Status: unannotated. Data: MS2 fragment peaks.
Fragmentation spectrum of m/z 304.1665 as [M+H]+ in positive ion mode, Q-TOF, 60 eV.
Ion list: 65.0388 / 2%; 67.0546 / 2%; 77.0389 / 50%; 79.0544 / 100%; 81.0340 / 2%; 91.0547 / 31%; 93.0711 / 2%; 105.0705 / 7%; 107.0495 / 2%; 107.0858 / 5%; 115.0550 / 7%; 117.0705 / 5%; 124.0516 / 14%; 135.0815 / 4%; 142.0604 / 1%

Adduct [M+H]+ -> M = 304.1665 - 1.0073 = 303.1592 Da
Exam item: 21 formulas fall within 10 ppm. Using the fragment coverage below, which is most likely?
C9H21N9OS +0.8 ppm, 96%
C16H21N3O3 +3.1 ppm, 99%
C10H22N7O2P +6.5 ppm, 97%
Tie-break: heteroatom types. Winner C16H21N3O3 (+3.1 ppm, RDBE 8); runner-up C10H22N7O2P needs more element kinds.
The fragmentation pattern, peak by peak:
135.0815 C9H11O+, loss of C7H11N3O2
124.0516 C5H6N3O+, loss of C11H16O2
117.0705 C9H9+, loss of C7H13N3O3
115.0550 C9H7+, loss of C7H15N3O3
107.0858 C8H11+, loss of C8H11N3O3
105.0705 C8H9+, loss of C8H13N3O3
91.0547 C7H7+, loss of C9H15N3O3
79.0544 C6H7+, loss of C10H15N3O3
77.0389 C6H5+, loss of C10H17N3O3
Bond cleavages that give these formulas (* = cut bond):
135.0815 *C(=O)C1C2C3CCC(C3)C12
107.0858 *C1C2C3CCC(C3)C12
105.0705 *C1C2C3CCC(C3)C12
91.0547 *C1C2CCC(C2)C1*
The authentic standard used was ethyl 1-methyl-3-{tricyclo[3.2.1.0,2,4]octane-3-amido}-1H-pyrazole-4-carboxylate, C16H21N3O3, SMILES C1(C(=O)Nc2nn(C)cc2C(=O)OCC)C2C3CCC(C3)C12.
